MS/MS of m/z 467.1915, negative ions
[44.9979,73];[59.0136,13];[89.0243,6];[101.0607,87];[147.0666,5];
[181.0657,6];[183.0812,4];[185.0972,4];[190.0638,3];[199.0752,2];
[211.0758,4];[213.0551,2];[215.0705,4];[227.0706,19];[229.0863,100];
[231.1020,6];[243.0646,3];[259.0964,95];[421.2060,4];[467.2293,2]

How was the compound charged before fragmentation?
[M+HCOO]-
Neutral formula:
C22H30O8
Annotate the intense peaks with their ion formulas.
259.0964 C15H15O4-, 229.0863 C14H13O3-, 101.0607 C5H9O2-, 59.0136 C2H3O2-, 44.9979 CHO2-
Structurally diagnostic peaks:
59.0136 = acetate or sugar cross-ring ion
Can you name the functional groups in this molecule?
ester; lactone; alcohol
Write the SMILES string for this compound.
O(C(C)=O)C1C(CO)=CCCC(CO)=CC2OC(=O)C(=C)C2C1OC(=O)C(C)CC
Known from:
Acanthospermum hispidum
Which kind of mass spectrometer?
Orbitrap ID-X
CE:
merged NCE 15/20/60
